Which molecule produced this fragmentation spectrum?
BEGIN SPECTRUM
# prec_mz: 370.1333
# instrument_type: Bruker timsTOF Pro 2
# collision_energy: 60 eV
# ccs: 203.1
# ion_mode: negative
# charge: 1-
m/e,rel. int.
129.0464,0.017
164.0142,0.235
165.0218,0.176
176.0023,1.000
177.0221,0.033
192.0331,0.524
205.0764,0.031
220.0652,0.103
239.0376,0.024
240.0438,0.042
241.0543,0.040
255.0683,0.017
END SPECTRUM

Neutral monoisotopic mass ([M-H]-): 370.1333 + 1.0073 = 371.1406 Da
Mass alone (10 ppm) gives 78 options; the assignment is C20H22ClN3O2, error +1.4 ppm, RDBE 11.
The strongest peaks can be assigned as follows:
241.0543 C14H10ClN2-, loss of C6H11NO2
220.0652 C11H11ClN3-, loss of C9H10O2
205.0764 C14H9N2-, loss of C6H12ClNO2
192.0331 C9H7ClN3-, loss of C11H14O2
177.0221 C9H6ClN2-, loss of C11H15NO2
165.0218 C8H6ClN2-, loss of C12H15NO2
So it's CC(C)N(CC(=O)O)Cc1nc2cc(Cl)ccc2n1Cc1ccccc1, which fits C20H22ClN3O2.
